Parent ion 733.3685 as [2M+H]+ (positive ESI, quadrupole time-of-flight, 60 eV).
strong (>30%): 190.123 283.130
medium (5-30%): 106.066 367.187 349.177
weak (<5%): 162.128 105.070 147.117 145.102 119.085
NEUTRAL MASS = 366.1804
FORMULA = C19H22N6O2
SMILES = C(NC(=O)c1nc2nccc(C)n2n1)c1cccc(NC(=O)C(C)CC)c1
